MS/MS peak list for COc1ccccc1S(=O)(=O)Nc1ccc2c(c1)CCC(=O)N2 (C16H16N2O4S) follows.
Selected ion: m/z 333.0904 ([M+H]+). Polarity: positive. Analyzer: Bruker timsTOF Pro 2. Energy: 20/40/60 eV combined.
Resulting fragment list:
93.058 4
106.066 6
107.073 12
116.050 4
117.058 10
131.061 4
133.077 23
134.060 8
135.068 8
143.061 7
144.068 9
145.075 5
161.072 36
162.079 100
333.091 100
